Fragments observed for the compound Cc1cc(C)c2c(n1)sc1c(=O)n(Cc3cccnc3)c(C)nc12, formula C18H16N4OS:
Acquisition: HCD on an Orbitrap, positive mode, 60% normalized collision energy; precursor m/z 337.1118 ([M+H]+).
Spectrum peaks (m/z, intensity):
+++, above 30% of base peak:
92.0490 93.0569
++, 5-30%:
65.0382 138.0546 217.0666 245.0613
